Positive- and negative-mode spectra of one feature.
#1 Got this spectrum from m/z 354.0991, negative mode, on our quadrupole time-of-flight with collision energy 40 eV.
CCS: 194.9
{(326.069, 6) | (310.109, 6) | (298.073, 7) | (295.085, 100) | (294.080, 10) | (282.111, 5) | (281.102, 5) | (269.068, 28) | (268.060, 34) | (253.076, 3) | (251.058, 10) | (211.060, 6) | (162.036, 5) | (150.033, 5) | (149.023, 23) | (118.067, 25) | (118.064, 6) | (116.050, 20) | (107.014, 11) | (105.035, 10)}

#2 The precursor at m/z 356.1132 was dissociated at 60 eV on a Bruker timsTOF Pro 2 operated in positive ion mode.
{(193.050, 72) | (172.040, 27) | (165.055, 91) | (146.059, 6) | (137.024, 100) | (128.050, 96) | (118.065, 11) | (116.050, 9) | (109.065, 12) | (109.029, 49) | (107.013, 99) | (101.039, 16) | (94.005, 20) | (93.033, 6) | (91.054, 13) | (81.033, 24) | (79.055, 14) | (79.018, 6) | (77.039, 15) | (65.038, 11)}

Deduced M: 355.1064 from 354.0991 as [M-H]-; 355.1059 from 356.1132 as [M+H]+.
- Elemental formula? C19H17NO6
- Formula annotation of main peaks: from the [M-H]- precursor, 295.085 C17H13NO4-; 269.068 C15H11NO4-; 268.060 C15H10NO4-; 149.023 C8H5O3-; 118.067 C8H8N-
- Proposed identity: 1-(8-methoxy-2,3-dihydro-1,4-benzodioxine-6-carbonyl)-2,3-dihydro-1H-indole-5-carboxylic acid
- Candidate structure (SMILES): COc1cc(C(=O)N2CCc3cc(C(=O)O)ccc32)cc2c1OCCO2
